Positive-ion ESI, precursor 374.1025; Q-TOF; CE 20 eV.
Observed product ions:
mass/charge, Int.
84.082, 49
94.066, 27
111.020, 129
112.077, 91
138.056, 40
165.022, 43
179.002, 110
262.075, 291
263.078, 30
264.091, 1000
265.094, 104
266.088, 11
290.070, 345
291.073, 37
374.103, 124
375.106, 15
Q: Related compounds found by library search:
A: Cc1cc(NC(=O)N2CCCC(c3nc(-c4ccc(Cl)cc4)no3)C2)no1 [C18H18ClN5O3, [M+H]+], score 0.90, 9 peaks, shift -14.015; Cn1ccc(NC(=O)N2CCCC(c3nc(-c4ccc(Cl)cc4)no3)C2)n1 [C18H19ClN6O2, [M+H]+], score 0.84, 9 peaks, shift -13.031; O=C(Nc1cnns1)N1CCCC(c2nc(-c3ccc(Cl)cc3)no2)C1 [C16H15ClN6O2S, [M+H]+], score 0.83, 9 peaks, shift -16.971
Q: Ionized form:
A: [M+H]+
Q: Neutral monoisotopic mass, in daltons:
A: 373.0942
Q: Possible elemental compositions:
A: C17H16ClN5O3 (+2.8 ppm), C14H20Cl2F3N3O (+4.5 ppm), C15H17F6NOS (+4.6 ppm), C16H21Cl2F4N (-9.4 ppm); 120 CHNOPSFCl formulas within 10 ppm
Q: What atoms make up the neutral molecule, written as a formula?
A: C17H16ClN5O3
Q: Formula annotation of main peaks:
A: 290.070 C14H13ClN3O2+, 264.091 C13H15ClN3O+, 262.075 C13H13ClN3O+, 179.002 C8H4ClN2O+, 165.022 C8H6ClN2+, 112.077 C6H10NO+, 111.020 C4H3N2O2+, 84.082 C5H10N+
Q: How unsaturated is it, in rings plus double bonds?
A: 12
Q: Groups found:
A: urea, benzene ring, piperidine, aryl chloride
Q: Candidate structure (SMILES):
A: O=C(Nc1ccon1)N1CCCC(c2nc(-c3ccc(Cl)cc3)no2)C1
Q: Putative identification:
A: 3-[3-(4-chlorophenyl)-1,2,4-oxadiazol-5-yl]-N-(1,2-oxazol-3-yl)piperidine-1-carboxamide
